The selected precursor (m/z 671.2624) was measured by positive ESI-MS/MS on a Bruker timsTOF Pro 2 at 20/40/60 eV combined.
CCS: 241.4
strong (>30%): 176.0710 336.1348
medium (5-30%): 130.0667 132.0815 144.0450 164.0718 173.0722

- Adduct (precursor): [2M+H]+
- Based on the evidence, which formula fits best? C19H17N3O3
- Assigned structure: O=C(NCc1ccc(N2CCOC2=O)cc1)c1cc2ccccc2[nH]1
- Proposed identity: N-{[4-(2-oxo-1,3-oxazolidin-3-yl)phenyl]methyl}-1H-indole-2-carboxamide
